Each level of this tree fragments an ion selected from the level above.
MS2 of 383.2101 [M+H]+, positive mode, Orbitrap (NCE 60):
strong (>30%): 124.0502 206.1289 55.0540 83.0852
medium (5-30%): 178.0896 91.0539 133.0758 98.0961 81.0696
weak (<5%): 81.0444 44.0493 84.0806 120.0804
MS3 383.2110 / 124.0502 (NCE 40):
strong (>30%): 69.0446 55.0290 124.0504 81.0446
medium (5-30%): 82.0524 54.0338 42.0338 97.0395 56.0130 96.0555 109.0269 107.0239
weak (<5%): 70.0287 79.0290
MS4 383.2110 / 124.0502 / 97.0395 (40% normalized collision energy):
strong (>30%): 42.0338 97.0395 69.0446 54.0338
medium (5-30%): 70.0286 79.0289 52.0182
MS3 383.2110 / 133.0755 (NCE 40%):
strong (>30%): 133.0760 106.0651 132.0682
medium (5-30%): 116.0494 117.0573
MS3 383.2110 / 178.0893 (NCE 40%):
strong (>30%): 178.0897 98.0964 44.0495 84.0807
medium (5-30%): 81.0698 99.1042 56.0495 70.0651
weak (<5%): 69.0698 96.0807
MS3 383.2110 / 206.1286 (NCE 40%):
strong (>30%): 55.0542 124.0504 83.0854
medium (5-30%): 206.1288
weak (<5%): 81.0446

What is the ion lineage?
C18H31N4O3S+, minus C13H25NO2S gives C5H6N3O+, minus CHN gives C4H5N2O+
C18H31N4O3S+, minus C10H22N2O3S gives C8H9N2+
C18H31N4O3S+, minus C11H15N3O gives C7H16NO2S+
C18H31N4O3S+, minus C7H15NO2S gives C11H16N3O+
1. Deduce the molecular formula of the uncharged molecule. C18H30N4O3S
2. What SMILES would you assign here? Cn1cc(NC(=O)N2CCCC(CS(C)(=O)=O)C2)c(C2CCCCC2)n1
